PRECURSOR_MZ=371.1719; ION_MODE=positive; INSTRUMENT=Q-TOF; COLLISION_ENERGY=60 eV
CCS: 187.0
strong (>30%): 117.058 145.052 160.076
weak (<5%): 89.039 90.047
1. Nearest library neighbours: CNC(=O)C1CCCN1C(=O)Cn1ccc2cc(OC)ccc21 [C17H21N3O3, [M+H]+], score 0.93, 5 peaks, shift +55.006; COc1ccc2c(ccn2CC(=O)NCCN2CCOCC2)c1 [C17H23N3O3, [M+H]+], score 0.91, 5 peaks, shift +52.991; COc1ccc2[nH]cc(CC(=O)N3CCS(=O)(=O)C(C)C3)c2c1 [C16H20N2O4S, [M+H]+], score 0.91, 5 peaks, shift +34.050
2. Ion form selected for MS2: [M+H]+
3. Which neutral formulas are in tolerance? C19H22N4O4 (+1.4 ppm), C11H26N6O6S (+3.2 ppm), C14H31ClN4OS2 (+5.0 ppm); 78 CHNOPSFCl formulas within 10 ppm
4. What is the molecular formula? C19H22N4O4
5. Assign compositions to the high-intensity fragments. 160.076 C10H10NO+, 117.058 C8H7N+
6. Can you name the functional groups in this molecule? amide, methoxy, benzene ring, indole, pyrrolidine
7. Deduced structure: COc1ccc2c(ccn2CC(=O)N2CC(OC)CC2c2nnc(C)o2)c1
8. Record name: 2-(5-methoxy-1H-indol-1-yl)-1-[(2R,4S)-4-methoxy-2-(5-methyl-1,3,4-oxadiazol-2-yl)pyrrolidin-1-yl]ethan-1-one
